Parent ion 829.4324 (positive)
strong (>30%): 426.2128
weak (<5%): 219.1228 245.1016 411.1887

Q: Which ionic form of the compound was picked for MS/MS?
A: [2M+Na]+
Q: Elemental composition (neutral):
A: C20H29N5O4
Q: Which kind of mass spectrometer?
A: Bruker timsTOF Pro 2
Q: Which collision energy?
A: 60 eV
Q: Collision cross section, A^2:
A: 280.9
